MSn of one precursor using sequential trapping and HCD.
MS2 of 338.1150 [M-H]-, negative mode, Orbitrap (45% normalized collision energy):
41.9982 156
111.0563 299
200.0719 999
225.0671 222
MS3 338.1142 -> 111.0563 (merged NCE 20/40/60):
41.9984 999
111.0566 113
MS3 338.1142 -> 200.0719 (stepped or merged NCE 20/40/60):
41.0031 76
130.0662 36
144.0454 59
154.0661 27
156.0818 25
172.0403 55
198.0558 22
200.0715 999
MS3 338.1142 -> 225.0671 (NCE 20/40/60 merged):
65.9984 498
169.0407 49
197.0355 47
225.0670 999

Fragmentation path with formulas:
C18H16N3O4- -(C13H9NO3)-> C5H7N2O-
C18H16N3O4- -(C6H6N2O2)-> C12H10NO2-
C18H16N3O4- -(C5H7NO2)-> C13H9N2O2-
1. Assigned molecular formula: C18H17N3O4
2. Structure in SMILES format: Cc1noc(NC(=O)c2c(O)c3cccc4c3n(c2=O)CCC4)c1C
